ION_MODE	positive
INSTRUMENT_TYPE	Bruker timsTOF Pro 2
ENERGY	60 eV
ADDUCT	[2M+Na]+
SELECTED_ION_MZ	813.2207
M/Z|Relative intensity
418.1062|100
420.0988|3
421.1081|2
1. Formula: C17H21N3O6S
